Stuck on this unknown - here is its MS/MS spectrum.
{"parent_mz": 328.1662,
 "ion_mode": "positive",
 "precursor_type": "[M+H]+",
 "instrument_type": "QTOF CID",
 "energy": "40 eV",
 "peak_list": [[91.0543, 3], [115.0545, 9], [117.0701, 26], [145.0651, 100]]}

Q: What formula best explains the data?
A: C18H21N3O3
Q: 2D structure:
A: Cc1noc(C2C(C)OCCN2C(=O)c2ccc3c(c2)CCC3)n1
Q: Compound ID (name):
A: (2R,3S)-4-(2,3-dihydro-1H-indene-5-carbonyl)-2-methyl-3-(3-methyl-1,2,4-oxadiazol-5-yl)morpholine
